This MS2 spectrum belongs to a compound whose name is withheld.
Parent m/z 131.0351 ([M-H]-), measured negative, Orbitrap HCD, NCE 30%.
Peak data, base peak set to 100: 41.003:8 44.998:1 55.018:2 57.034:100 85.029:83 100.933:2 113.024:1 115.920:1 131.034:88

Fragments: 85.029 C4H5O2-, 57.034 C3H5O-, 41.003 C2HO-
Neutral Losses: CH2O2 (formic acid (or H2O + CO)) to 85.029
Formula: C5H8O4
Rdbe: 2
Smiles: O=C(O)C1(O)CCOC1
